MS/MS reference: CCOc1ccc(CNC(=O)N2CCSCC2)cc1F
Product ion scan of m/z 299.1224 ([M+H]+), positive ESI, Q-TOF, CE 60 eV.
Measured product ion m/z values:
Major, above 30% of base peak: 125.040 [C7H6FO+] 77.039 [C6H5+]
Moderate, 5-30%: 76.022 [C2H6NS+] 105.034 [C7H5O+] 104.053 [C4H10NS+]
Minor, below 5%: 130.032 [C5H8NOS+] 70.029 [C3H4NO+] 87.027 [C4H7S+]
